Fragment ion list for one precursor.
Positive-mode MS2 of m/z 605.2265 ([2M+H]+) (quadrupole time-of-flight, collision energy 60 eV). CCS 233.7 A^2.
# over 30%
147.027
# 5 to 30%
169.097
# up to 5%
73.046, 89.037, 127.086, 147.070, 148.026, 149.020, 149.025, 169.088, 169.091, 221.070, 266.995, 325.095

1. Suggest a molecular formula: C16H18N2O2S
2. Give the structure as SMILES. CN1CC(C(=O)N(C)Cc2csc3ccccc23)CC1=O
